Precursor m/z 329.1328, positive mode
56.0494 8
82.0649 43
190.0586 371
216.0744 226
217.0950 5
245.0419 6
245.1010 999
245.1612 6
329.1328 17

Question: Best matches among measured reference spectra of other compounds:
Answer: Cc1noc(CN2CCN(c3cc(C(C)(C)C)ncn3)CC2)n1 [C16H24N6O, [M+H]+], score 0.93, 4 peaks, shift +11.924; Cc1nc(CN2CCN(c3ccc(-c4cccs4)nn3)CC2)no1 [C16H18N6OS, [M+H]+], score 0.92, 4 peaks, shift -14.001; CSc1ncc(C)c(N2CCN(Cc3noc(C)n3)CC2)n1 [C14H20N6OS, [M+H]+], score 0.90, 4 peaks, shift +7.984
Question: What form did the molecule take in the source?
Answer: [M+H]+
Question: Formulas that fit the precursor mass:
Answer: C14H23ClF2O4 (+0.7 ppm), C13H15F3N6O (-1.3 ppm), C23H17FO (-2.5 ppm), C18H20N2O2S (+3.0 ppm), C10H16F4N6O2 (-4.8 ppm); 31 CHNOPSFCl formulas within 5 ppm
Question: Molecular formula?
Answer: C13H15F3N6O
Question: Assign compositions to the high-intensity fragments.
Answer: 245.1010 C10H12F3N4+, 216.0744 C9H9F3N3+, 190.0586 C7H7F3N3+
Question: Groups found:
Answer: tertiary amine, piperazine, trifluoromethyl
Question: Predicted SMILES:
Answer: Cc1nnc(CN2CCN(c3ccc(C(F)(F)F)nn3)CC2)o1
Question: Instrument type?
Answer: Orbitrap ID-X
Question: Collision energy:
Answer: NCE 30
